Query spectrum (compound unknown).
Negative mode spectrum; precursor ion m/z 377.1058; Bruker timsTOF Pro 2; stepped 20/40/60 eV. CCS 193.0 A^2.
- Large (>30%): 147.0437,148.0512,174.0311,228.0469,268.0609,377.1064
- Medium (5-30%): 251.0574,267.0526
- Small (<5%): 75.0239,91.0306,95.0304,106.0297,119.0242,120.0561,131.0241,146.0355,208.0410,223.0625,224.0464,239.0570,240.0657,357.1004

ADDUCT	[M-H]-
FORMULA	C20H15FN4O3
SMILES	O=C(Nc1ccc2[nH]c(=O)[nH]c2c1)c1cccnc1OCc1ccccc1F
